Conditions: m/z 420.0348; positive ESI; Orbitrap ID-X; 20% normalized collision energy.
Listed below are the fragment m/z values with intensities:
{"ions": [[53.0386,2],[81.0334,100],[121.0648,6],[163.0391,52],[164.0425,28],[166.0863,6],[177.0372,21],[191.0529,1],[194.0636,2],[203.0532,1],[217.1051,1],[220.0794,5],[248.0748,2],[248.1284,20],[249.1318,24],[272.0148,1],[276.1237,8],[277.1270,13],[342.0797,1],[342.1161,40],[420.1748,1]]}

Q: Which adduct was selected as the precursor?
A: [M+H]+
Q: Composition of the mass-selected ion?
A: C16H19ClNO6S2+
Q: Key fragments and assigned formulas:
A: 81.0334 C5H5O+
Q: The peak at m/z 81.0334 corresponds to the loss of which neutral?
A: C11H14ClNO5S2
Q: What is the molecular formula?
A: C16H18ClNO6S2
Q: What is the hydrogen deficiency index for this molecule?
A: 8
Q: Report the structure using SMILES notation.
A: COc1ccc(S(=O)(=O)N2CCC(S(=O)(=O)Cc3ccco3)C2)cc1Cl
